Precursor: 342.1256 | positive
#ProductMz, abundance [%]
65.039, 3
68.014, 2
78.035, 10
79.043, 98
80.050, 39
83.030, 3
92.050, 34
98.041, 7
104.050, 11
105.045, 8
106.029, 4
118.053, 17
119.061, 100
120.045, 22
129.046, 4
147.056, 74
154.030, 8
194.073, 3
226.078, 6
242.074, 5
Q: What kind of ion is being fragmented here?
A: [M+H]+
Q: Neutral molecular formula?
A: C18H16FN3O3
Q: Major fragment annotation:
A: 154.030 C7H5FNO2+, 118.053 C7H6N2+, 98.041 C5H5FN+
Q: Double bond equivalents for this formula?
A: 12
Q: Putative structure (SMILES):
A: c1c(C(=O)Nc2ccc(F)cc2OCCC)noc1-c1ccncc1
Q: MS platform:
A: Bruker timsTOF Pro 2
Q: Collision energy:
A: 60 eV
Q: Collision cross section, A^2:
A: 195.5
